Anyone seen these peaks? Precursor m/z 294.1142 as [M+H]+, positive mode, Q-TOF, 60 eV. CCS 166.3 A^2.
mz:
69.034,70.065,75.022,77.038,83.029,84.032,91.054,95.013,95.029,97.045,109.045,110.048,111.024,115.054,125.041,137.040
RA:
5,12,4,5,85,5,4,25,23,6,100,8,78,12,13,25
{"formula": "C15H16FNO4", "smiles": "C(=O)(O)C1(C(=O)N2CCC(Oc3ccc(F)cc3)C2)CC1", "name": "1-[3-(4-fluorophenoxy)pyrrolidine-1-carbonyl]cyclopropane-1-carboxylic acid"}
